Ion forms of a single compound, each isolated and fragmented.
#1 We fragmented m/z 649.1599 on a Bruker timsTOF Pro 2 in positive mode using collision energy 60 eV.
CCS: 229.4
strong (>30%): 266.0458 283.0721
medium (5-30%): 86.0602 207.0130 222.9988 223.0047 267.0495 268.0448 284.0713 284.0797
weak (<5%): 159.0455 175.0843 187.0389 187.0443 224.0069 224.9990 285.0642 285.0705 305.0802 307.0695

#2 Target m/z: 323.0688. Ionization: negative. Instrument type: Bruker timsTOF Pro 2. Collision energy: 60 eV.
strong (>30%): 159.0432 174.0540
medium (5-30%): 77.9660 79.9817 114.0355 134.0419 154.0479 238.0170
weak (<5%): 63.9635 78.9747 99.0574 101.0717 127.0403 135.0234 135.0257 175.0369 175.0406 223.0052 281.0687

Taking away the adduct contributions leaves 324.0763 from 649.1599 as [2M+H]+, 324.0761 from 323.0688 as [M-H]-.
Question: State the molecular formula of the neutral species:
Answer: C12H15F3N2O3S
Question: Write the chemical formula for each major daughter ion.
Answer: from the [M-H]- precursor, 238.0170 C8H7F3NO2S-, 159.0432 C8H6F3-, 79.9817 H2NO2S-, 77.9660 NO2S-
Question: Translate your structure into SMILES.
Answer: c1(C(F)(F)F)cc(S(=O)(=O)NCCNC(C)=O)ccc1C
